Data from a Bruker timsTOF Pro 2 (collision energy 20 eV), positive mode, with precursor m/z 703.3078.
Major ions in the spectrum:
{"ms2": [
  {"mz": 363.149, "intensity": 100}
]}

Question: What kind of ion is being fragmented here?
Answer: [2M+Na]+
Question: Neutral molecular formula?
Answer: C17H22F2N2O3
Question: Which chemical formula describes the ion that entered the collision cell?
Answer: C34H44F4N4NaO6+
Question: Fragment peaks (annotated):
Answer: 363.149 C17H22F2N2NaO3+
